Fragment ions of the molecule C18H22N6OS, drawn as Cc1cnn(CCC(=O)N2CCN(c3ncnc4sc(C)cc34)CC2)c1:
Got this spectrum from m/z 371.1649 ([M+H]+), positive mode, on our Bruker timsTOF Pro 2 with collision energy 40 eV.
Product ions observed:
#M/Z, I(rel)
83.0609, 74
95.0612, 2
96.0817, 2
98.0604, 11
124.0762, 16
137.0713, 52
166.0446, 2
192.0595, 50
218.0754, 17
233.0852, 4
235.1018, 100
246.0703, 3
271.1015, 8
289.1125, 74
CCS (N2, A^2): 178.7
